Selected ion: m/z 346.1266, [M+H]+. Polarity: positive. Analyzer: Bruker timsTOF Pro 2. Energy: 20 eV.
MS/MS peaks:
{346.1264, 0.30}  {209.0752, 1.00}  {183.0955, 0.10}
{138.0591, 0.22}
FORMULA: C14H23N3O3S2
SMILES: C1CCCC(c2cnc(NC(=O)NCCS(=O)(=O)CC)s2)C1
